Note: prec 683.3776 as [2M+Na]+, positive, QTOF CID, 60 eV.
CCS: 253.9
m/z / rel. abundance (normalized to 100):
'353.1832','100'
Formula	C19H26N2O3
Fragments	353.1832 C19H26N2NaO3+
